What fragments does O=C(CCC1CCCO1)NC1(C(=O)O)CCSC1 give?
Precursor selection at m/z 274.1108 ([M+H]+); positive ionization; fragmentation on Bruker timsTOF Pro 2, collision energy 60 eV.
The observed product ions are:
77.0394 22
79.0549 83
81.0351 24
81.0703 100
83.0508 27
85.0112 10
85.0294 76
85.0659 9
87.0271 20
94.0416 9
102.0380 5
109.0652 11
127.0747 15
Ion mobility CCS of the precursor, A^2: 161.4
